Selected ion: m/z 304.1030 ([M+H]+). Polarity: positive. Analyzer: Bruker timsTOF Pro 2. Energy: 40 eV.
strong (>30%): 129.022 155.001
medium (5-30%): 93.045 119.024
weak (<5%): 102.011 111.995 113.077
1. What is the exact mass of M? 303.0950
2. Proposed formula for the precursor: C13H17ClF2N3O+
3. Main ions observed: 155.001 C6H4ClN2O+; 129.022 C5H6ClN2+; 119.024 C6H3N2O+; 93.045 C5H5N2+
4. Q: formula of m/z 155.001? C6H4ClN2O+
5. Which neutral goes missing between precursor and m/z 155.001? C7H13F2N
6. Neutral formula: C13H16ClF2N3O
7. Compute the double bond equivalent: 6
8. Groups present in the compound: urea; pyridine; aryl chloride
9. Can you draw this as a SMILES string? c1ncc(NC(=O)NC2(C)CCC(F)(F)CC2)cc1Cl
